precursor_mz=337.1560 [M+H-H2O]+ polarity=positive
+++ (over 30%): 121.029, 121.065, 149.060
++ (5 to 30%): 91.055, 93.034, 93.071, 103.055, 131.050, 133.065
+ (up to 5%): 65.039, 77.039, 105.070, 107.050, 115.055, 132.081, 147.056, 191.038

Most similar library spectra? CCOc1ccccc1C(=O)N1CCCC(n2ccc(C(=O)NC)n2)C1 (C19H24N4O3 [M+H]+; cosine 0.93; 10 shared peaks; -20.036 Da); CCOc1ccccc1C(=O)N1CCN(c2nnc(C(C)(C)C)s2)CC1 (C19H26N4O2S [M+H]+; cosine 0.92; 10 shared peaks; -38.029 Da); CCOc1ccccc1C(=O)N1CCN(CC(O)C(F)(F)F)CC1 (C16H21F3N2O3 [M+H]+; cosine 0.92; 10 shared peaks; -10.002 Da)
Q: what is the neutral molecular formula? C20H22N2O4
Assign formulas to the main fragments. 149.060 C9H9O2+, 133.065 C9H9O+, 131.050 C9H7O+, 121.065 C8H9O+, 121.029 C7H5O2+, 103.055 C8H7+, 93.071 C7H9+, 91.055 C7H7+
Going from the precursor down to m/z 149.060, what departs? C11H12N2O
What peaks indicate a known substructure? 91.055 = benzyl/tropylium; 77.039 = phenyl
What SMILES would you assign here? CCOc1ccccc1C(=O)NCC(=O)NC1c2ccccc2CC1O
Substance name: 2-[(2-ethoxyphenyl)formamido]-N-(2-hydroxy-2,3-dihydro-1H-inden-1-yl)acetamide
Instrument: Bruker timsTOF Pro 2
Which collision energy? 40 eV
